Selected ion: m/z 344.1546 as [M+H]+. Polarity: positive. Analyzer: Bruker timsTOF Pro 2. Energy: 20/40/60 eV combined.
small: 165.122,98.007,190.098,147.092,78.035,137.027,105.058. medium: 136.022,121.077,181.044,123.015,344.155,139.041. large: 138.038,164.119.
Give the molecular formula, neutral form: C17H21N5OS. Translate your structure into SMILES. O=C(NC(c1nccs1)C1CC1)N1CCN(c2ccccn2)CC1.
